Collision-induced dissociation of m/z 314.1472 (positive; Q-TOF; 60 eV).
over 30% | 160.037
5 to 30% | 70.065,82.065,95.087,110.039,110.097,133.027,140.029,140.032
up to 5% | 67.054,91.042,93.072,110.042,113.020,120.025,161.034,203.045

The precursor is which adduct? [M+H]+. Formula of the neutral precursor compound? C15H18F3N3O. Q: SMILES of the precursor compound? O=C(NCc1cccc(C(F)(F)F)n1)NCC1CC1C1CC1.
